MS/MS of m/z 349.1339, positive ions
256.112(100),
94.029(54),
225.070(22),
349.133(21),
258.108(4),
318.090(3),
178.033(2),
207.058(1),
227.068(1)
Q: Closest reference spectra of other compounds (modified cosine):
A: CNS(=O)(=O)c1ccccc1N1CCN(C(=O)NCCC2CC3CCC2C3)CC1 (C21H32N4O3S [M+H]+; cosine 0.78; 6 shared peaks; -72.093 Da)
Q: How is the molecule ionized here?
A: [M+H]+
Q: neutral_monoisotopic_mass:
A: 348.1256
Q: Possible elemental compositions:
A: C16H20N4O3S (+2.9 ppm), C14H22FN2O5P (+4.6 ppm), C16H20F4N2S (-4.9 ppm); 87 CHNOPSFCl formulas within 10 ppm
Q: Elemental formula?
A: C16H20N4O3S
Q: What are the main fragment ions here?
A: 256.112 C11H18N3O2S+, 225.070 C10H13N2O2S+, 94.029 C5H4NO+
Q: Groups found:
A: amide; aniline nitrogen; sulfonamide; benzene ring; piperazine
Q: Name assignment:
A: N-methyl-2-[4-(1H-pyrrole-2-carbonyl)piperazin-1-yl]benzene-1-sulfonamide
Q: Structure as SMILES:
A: CNS(=O)(=O)c1ccccc1N1CCN(C(=O)c2ccc[nH]2)CC1
Q: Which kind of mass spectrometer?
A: Bruker timsTOF Pro 2
Q: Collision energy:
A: 20 eV
Q: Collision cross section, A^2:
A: 179.9
